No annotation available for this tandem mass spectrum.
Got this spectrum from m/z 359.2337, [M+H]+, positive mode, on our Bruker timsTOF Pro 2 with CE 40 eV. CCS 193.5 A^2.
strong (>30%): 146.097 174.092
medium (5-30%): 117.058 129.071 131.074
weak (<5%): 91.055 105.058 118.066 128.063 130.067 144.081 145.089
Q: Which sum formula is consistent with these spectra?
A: C21H30N2O3
Q: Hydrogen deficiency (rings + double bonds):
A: 8
Q: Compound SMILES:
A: CCOC1CC(NC(=O)c2cc(C3CC3)[nH]c2C2CC2)C12CCOCC2
